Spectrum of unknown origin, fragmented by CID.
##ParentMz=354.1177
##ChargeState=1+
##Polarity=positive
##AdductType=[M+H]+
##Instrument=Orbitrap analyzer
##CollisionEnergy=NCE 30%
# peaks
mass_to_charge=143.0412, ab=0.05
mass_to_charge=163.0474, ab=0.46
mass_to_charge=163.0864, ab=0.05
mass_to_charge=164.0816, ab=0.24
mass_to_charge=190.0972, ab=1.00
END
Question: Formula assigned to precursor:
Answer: C15H15F3N5O2+
Question: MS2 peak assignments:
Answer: 190.0972 C10H12N3O+, 164.0816 C8H10N3O+, 163.0474 C6H6F3N2+
Question: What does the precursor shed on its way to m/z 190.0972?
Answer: C5H3F3N2O
Question: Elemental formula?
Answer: C15H14F3N5O2
Question: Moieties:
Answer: pyridine, pyrazole, trifluoromethyl
Question: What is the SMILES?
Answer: Cc1ccc(-c2noc(C(C)n3ccc(C(F)(F)F)n3)n2)c(=O)n1C
